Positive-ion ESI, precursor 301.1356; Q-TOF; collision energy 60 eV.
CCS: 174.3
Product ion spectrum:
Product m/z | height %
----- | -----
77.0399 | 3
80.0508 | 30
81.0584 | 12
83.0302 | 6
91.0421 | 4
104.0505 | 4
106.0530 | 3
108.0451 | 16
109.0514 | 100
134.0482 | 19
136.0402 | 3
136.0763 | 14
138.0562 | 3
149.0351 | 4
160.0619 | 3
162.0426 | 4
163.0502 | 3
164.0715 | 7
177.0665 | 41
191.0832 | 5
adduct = [M+H]+
neutral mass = 300.1274
fragments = 177.0665 C9H9N2O2+; 109.0514 C6H7NO+; 81.0584 C5H7N+
formula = C17H17FN2O2
groups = amide; benzene ring; pyridine; aryl fluoride
smiles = Cn1cc(C(=O)N(Cc2cccc(F)c2)C2CC2)ccc1=O
name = N-cyclopropyl-N-[(3-fluorophenyl)methyl]-1-methyl-6-oxo-1,6-dihydropyridine-3-carboxamide
